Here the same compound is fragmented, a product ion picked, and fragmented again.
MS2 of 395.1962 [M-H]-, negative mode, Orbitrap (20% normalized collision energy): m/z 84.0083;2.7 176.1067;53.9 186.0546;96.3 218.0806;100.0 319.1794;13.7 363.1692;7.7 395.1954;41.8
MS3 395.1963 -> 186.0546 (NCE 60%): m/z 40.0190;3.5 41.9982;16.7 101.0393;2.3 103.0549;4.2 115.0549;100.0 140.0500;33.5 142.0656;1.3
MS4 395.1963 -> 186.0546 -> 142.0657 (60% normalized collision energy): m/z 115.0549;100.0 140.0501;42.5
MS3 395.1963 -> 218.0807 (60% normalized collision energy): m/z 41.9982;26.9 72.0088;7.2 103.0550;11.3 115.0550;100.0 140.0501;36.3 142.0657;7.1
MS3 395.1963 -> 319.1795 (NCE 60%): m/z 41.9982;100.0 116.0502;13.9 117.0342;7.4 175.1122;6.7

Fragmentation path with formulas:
C23H27N2O4- -(C12H19NO2)-> C11H8NO2- -(CO2)-> C10H8N-
C23H27N2O4- -(C11H15NO)-> C12H12NO3-
Q: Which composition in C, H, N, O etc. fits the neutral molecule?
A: C23H28N2O4
Q: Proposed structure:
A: COC(=O)CNC(=O)C(Cc1ccccc1)NC(=O)c1ccc(C(C)(C)C)cc1
Q: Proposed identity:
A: methyl N-((4-tert-butylphenyl)carbonyl)phenylalanylglycinate
